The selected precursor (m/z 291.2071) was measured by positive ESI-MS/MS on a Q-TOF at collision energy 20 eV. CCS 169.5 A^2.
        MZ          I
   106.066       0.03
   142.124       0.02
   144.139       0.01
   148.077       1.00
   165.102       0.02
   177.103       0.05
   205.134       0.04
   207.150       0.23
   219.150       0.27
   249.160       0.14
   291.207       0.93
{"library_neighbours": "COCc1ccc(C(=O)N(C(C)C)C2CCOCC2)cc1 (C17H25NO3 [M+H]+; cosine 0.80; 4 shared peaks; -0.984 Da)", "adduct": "[M+H]+", "neutral_mass": "290.1994", "candidate_formulas": "C17H26N2O2 (+1.4 ppm), C10H23FN8O (+6.7 ppm), C15H25F3N2 (+9.8 ppm); 8 CHNOPSFCl formulas within 10 ppm", "formula": "C17H26N2O2", "fragments": "219.150 C13H19N2O+, 207.150 C12H19N2O+, 148.077 C9H10NO+", "smiles": "CC(=O)Nc1cccc(CN(C(C)C)C2CCOCC2)c1"}
